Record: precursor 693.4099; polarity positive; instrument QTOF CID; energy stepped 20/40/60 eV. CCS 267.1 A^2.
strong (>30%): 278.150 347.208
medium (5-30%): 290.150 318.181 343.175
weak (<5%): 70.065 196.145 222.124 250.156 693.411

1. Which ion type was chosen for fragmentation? [2M+H]+
2. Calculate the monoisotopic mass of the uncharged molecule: 346.2005
3. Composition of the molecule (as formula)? C18H26N4O3
4. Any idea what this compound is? 1-cyclopropyl-4-{4-[5-(propan-2-yl)-1,2,4-oxadiazol-3-yl]piperidine-1-carbonyl}pyrrolidin-2-one
5. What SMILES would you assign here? CC(C)c1nc(C2CCN(C(=O)C3CC(=O)N(C4CC4)C3)CC2)no1
